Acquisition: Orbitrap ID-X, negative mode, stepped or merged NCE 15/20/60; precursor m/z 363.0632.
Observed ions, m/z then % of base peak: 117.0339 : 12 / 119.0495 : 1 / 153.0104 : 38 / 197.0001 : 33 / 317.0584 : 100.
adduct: [M+HCOO]-
candidate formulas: C12H15ClF4O3 (+1.3 ppm), C9H12FN6O4P (+2.6 ppm), C17H15ClO4 (-2.8 ppm); 39 CHNOPSFCl formulas within 5 ppm
formula: C17H15ClO4
fragments: 317.0584 C17H14ClO4-; 197.0001 C9H6ClO3-; 153.0104 C8H6ClO-
neutral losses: CH2O2 (formic acid from the adduct) to 317.0584
groups: ester; phenol; benzene ring; aryl chloride
smiles: O=C(C=Cc1ccc(Cl)c(O)c1)OCCc1cccc(O)c1
